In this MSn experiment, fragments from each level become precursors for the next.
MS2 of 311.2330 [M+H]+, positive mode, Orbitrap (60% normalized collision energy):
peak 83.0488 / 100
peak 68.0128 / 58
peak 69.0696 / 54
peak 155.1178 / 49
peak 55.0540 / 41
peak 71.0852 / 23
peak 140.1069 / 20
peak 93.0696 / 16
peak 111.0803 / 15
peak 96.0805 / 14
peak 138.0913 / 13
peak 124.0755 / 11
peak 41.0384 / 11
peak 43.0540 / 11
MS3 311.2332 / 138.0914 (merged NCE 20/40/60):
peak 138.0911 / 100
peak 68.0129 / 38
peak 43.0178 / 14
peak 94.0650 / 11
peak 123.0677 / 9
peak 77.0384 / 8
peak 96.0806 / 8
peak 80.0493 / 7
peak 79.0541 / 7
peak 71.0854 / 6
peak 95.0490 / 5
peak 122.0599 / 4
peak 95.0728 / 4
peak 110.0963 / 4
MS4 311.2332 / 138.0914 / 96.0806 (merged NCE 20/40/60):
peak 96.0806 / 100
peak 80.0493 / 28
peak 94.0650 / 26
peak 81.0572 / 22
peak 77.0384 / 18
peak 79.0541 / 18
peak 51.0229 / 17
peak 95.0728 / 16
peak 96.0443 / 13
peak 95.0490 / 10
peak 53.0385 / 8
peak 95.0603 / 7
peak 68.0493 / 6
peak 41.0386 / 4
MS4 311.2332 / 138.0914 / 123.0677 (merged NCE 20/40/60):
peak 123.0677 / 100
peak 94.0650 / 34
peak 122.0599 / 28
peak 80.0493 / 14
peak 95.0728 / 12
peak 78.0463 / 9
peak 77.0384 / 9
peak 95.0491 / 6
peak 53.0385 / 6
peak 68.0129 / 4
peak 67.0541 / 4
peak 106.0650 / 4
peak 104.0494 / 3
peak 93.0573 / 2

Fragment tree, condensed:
C17H31N2O3+, minus C9H19NO2 gives C8H12NO+, minus C2H2O gives C6H10N+
C17H31N2O3+, minus C9H19NO2 gives C8H12NO+, minus CH3 gives C7H9NO+
{"formula": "C17H30N2O3", "smiles": "CCCCCC(O)CCC(=O)NNC1=CC(=O)CC(C)(C)C1", "name": "N'-(5,5-dimethyl-3-oxocyclohex-1-en-1-yl)-4-hydroxynonanehydrazide"}
